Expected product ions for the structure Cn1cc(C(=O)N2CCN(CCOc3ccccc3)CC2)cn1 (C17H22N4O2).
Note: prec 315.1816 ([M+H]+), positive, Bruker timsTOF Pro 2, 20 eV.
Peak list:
+++ (over 30%): 109.0403 315.1824 | ++ (5 to 30%): 272.1402 152.0825 205.1345 | + (up to 5%): 178.0986 221.1406
CCS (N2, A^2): 181.7
